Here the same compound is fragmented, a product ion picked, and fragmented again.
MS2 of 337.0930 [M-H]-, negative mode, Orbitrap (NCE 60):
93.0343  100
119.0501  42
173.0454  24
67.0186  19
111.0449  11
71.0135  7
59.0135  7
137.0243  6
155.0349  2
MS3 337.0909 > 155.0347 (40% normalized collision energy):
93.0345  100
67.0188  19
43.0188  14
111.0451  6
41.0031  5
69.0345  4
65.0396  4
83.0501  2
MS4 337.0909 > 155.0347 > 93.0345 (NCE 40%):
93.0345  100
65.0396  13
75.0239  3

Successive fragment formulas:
C16H17O8- -(C9H10O4)-> C7H7O4- -(CH2O3)-> C6H5O-
{"formula": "C16H18O8", "smiles": "O=C(C=Cc1ccc(O)cc1)OC1C(O)CC(O)(C(=O)O)CC1O", "name": "4-p-Coumaroylquinic acid"}
